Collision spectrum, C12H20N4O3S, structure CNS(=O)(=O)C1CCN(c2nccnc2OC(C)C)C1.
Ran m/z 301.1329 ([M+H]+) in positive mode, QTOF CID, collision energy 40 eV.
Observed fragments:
tall (above 30% of base peak): 164.0829 | medium (5-30%): 97.0402,119.0611,124.0516,135.0562,146.0716,147.0560,149.0590
CCS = 164.4
